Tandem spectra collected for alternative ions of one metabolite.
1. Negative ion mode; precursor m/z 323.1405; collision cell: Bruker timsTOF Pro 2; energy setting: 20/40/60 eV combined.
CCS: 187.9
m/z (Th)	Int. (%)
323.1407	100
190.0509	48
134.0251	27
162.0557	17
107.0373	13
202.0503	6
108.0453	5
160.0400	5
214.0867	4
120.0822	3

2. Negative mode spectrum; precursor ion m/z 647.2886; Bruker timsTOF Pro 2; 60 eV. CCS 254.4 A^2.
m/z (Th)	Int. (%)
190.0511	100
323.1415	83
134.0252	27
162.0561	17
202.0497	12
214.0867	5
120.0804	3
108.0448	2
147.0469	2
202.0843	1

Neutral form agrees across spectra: 324.1478 from 323.1405 as [M-H]-, 324.1479 from 647.2886 as [2M-H]-.
Question: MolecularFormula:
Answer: C19H20N2O3
Question: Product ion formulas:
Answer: from the [M-H]- precursor, 202.0503 C11H8NO3-, 190.0509 C10H8NO3-, 162.0557 C9H8NO2-, 134.0251 C7H4NO2-, 107.0373 C6H5NO-
Question: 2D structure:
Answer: CCc1ccc(N2CC(C(=O)Nc3ccc(O)cc3)CC2=O)cc1
